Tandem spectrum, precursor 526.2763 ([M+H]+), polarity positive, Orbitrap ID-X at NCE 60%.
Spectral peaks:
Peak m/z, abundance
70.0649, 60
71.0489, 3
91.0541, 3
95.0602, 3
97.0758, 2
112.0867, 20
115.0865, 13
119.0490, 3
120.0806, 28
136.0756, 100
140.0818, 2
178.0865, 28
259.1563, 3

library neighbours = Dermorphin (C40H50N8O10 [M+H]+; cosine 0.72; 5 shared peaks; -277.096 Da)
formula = C26H35N7O5
smiles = CC(=O)NC(Cc1ccc(O)cc1)C(=O)NC(CCCN=C(N)N)C(=O)NC(Cc1ccccc1)C(N)=O
name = DTP3
